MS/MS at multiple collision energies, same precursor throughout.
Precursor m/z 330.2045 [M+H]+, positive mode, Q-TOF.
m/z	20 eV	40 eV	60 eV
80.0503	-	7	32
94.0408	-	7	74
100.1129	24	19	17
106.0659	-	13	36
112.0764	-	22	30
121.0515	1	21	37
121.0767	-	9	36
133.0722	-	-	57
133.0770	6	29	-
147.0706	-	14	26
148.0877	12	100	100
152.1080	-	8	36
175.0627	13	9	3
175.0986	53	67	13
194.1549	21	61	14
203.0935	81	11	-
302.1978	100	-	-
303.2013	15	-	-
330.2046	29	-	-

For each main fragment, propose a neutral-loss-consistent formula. 194.1549 C12H20NO+, 152.1080 C9H14NO+, 147.0706 C9H9NO+, 133.0770 C8H9N2+, 121.0767 C7H9N2+, 112.0764 C6H10NO+, 106.0659 C7H8N+, 100.1129 C6H14N+. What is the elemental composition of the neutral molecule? C16H23N7O. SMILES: CC1CCCCN1C(=O)C1CCN(c2cncc3nnnn23)CC1.
